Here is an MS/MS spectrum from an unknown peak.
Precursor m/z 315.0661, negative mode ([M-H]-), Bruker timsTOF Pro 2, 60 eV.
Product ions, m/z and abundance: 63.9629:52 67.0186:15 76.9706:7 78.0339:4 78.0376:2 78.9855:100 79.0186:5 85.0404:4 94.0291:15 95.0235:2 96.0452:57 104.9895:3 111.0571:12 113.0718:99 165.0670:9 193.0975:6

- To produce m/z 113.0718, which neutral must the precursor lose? C7H6O5S
- Formula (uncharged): C12H16N2O6S
- Please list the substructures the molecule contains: carboxylic acid; amide; sulfonamide; pyrrolidine; furan
- Best-matching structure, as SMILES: CS(=O)(=O)N1CCCC1C(=O)NCc1ccc(C(=O)O)o1
